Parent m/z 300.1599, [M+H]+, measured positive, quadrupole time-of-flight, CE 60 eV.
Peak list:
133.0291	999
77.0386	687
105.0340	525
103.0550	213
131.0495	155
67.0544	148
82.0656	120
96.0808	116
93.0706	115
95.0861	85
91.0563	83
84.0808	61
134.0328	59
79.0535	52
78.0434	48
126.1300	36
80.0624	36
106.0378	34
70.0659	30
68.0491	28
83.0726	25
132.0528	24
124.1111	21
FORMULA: C18H21NO3
SMILES: CN(C(=O)CC1OC(=O)c2ccccc21)C(C1CC1)C1CC1
